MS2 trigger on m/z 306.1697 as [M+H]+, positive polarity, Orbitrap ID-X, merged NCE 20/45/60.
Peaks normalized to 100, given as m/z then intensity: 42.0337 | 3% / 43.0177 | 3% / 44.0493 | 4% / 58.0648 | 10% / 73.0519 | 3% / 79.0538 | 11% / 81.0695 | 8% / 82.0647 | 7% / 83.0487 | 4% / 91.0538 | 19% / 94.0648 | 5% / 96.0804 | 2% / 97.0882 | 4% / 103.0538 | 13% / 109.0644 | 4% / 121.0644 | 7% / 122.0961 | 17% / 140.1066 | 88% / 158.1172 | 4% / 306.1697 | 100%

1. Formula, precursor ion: C17H24NO4+
2. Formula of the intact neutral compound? C17H23NO4
3. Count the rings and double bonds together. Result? 7
4. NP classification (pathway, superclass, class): Alkaloids / Ornithine alkaloids
5. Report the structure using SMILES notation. CN1C2CC(OC(=O)C(CO)c3ccccc3)CC1C(O)C2
6. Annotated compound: anisodamine
